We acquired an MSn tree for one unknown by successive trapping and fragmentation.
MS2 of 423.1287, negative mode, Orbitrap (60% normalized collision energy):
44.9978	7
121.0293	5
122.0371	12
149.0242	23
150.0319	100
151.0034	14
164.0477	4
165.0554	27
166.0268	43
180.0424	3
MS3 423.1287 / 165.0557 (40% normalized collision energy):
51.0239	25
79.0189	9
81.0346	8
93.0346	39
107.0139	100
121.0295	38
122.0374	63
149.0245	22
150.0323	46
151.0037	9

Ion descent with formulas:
C20H23O10-, minus C11H14O7 gives C9H9O3-
{"adduct": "[M+HCOO]-", "formula": "C19H22O8", "class": "Lignans, neolignans and related compounds", "smiles": "c1cc(OC(CO)C(O)c2ccc(O)c(OC)c2)c(OC)cc1C(=O)OC"}
